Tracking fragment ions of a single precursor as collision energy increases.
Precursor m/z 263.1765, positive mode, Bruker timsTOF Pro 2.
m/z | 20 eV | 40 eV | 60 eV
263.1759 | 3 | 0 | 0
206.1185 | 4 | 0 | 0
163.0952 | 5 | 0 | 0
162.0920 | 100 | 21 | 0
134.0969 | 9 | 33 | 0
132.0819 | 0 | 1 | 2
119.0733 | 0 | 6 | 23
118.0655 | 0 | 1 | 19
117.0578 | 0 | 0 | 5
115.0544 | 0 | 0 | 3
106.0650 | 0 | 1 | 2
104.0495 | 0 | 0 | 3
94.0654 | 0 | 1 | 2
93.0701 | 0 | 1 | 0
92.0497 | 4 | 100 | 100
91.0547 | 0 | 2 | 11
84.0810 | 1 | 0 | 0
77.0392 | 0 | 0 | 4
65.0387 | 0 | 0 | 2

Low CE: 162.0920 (C10H12NO+) most intense. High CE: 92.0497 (C6H6N+) most intense.
1. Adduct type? [M+H]+
2. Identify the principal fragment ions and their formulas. 162.0920 C10H12NO+; 134.0969 C9H12N+; 119.0733 C8H9N+; 118.0655 C8H8N+; 92.0497 C6H6N+
3. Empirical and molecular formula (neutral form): C15H22N2O2
4. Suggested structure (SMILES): CC(C)Nc1cccc(C(=O)N(CCO)C2CC2)c1
5. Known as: N-cyclopropyl-N-(2-hydroxyethyl)-3-[(propan-2-yl)amino]benzamide
